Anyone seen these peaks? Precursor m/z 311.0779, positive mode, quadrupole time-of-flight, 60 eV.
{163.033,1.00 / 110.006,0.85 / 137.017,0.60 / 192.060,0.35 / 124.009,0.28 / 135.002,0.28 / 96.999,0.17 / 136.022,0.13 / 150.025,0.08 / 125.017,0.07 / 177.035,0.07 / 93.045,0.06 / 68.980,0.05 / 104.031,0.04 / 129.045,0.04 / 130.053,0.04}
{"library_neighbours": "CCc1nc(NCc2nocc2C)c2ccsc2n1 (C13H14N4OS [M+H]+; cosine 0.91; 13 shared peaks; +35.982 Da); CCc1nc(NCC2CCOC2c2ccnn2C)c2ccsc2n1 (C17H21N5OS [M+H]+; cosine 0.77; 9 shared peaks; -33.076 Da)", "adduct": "[M+H]+", "neutral_mass": "310.0700", "formula": "C13H12F2N4OS", "smiles": "CCc1nc(NCc2cc(C(F)F)on2)c2ccsc2n1"}
